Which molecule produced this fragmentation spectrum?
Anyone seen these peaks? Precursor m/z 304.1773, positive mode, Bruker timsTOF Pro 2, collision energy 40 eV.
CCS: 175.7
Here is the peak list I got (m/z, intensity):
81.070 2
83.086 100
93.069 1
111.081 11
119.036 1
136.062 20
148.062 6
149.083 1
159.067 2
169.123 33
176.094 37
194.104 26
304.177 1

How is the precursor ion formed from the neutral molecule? [M+H]+
Identify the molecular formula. C15H21N5O2
Predicted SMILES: c1nc(N)c2ncn(CCCOC(=O)C3CCCCC3)c2n1
